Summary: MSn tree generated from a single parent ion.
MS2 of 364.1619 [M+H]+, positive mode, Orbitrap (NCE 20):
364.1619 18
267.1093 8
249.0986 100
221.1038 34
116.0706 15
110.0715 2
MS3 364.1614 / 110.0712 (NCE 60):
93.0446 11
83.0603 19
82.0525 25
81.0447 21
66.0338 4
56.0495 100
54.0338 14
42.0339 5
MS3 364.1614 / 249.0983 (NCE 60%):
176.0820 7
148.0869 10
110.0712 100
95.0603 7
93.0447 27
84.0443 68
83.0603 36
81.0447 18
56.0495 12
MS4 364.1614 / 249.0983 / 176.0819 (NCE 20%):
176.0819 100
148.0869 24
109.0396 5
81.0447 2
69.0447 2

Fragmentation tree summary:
C16H22N5O5+, minus C11H14N2O5 gives C5H8N3+
C16H22N5O5+, minus C5H9NO2 gives C11H13N4O3+, minus C2H3NO2 gives C9H10N3O+
Suggest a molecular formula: C16H21N5O5. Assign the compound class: Organic Polymers > Polypeptides. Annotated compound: Pglu-his-pro. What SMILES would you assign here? O=C1CCC(C(=O)NC(Cc2cnc[nH]2)C(=O)N2CCCC2C(=O)O)N1.
